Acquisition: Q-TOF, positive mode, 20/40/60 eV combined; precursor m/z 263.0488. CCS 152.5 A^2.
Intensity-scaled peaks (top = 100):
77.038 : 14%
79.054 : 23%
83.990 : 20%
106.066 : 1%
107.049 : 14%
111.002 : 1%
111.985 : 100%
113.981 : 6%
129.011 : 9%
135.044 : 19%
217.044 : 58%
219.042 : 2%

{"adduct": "[M+H]+", "neutral_losses": "CH2O2 (formic acid (or H2O + CO)) to 217.044", "formula": "C12H10N2O3S", "rdbe": "9", "groups": "carboxylic acid, amide, benzene ring, thiazole", "smiles": "O=C(NC(C(=O)O)c1ccccc1)c1cscn1"}
